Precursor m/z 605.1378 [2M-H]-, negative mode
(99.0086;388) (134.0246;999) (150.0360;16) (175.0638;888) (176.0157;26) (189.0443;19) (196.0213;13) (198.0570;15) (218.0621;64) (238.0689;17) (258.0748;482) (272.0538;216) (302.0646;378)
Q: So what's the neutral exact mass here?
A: 303.0718
Q: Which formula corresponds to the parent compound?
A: C13H12F3NO4
Q: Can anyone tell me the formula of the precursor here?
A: C26H23F6N2O8-
Q: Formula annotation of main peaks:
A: 302.0646 C13H11F3NO4-, 272.0538 C12H9F3NO3-, 258.0748 C12H11F3NO2-, 218.0621 C12H9FNO2-, 175.0638 C10H9NO2-, 134.0246 C7H4NO2-, 99.0086 C4H3O3-
Q: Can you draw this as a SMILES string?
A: C1(=O)CC(C(=O)O)CN1c1ccc(OCC(F)(F)F)cc1
Q: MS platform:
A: Bruker timsTOF Pro 2
Q: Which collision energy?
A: 60 eV
Q: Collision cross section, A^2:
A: 223.6
